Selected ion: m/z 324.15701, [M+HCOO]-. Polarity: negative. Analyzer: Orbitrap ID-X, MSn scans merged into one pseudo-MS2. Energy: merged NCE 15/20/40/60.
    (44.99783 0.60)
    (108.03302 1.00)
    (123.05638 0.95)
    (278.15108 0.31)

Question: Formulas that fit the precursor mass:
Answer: C14H21N3O3 (+1.8 ppm), C11H22FN3O4 (-2.2 ppm), C12H23F2N3S (+2.6 ppm), C13H26ClNO3 (-4.7 ppm), C9H22ClN7O (+4.9 ppm); 6 CHNOPSFCl formulas within 5 ppm
Question: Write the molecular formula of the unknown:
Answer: C14H21N3O3
Question: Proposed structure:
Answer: COc1ncccc1NC(=O)NC1(CC)CCOCC1
